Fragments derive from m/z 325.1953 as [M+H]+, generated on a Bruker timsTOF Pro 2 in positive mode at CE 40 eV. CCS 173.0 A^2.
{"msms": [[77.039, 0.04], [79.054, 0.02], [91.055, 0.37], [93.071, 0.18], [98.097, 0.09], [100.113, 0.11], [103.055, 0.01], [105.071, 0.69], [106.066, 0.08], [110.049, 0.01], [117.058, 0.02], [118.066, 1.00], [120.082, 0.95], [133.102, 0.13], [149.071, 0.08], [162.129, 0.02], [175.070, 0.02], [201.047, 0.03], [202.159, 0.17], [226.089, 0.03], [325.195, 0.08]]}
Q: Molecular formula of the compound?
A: C17H28N2O2S
Q: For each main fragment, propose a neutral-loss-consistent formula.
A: 120.082 C8H10N+; 118.066 C8H8N+; 105.071 C8H9+; 93.071 C7H9+; 91.055 C7H7+
Q: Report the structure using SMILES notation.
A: CCCS(=O)(=O)NCc1ccccc1CN1CCCC(C)C1
